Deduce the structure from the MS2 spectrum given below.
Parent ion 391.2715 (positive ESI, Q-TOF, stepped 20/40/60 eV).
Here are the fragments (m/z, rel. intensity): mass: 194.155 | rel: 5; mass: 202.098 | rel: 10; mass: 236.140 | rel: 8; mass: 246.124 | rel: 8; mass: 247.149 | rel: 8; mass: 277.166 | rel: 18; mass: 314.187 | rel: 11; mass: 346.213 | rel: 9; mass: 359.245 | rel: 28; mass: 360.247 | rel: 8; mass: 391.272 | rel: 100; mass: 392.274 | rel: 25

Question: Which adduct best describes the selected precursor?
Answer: [M+H]+
Question: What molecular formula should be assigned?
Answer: C21H34N4O3
Question: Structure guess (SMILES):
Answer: COC(CN1CCC2(CC1)Cn1nc(C(=O)N(C)C)cc1CO2)C1CCCC1
